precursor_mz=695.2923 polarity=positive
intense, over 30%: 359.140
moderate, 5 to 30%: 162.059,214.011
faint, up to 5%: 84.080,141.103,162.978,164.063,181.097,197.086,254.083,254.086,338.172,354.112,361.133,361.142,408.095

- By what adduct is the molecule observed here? [2M+Na]+
- Computed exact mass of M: 336.1508
- What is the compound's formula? C17H24N2O3S
- Fragment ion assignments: 359.140 C17H24N2NaO3S+, 254.083 C10H17NNaO3S+, 162.059 C6H12NO2S+
- Top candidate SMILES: c1ccc(C2CCN(C(=O)C3CCCCN3S(C)(=O)=O)C2)cc1
- Which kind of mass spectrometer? Bruker timsTOF Pro 2
- Which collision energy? 60 eV
- CCS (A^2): 254.8
